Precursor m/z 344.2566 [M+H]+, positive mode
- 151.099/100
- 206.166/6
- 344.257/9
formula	C18H29N7
fragments	206.166 C12H20N3+; 151.099 C7H11N4+
smiles	CCN1CCCC(CN(C)Cc2nccc(N)n2)C1c1cnn(C)c1
instrument	Bruker timsTOF Pro 2
collision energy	20 eV
ccs	181.5
